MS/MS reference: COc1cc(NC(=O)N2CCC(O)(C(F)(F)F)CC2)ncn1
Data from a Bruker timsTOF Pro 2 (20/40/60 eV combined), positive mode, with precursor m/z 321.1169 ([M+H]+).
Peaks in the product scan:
s [> 30 %]: [111.0196; 152.0461; 321.1175 [C12H16F3N4O3+]]
m [5–30 %]: [115.0358 [C6H5F2+]; 132.0626 [C6H8F2N+]; 170.0794 [C6H11F3NO+]]
w [≤ 5 %]: [77.0207 [C3H3F2+]; 135.0425 [C6H6F3+]; 196.0588 [C7H9F3NO2+]]
Ion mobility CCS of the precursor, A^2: 168.9
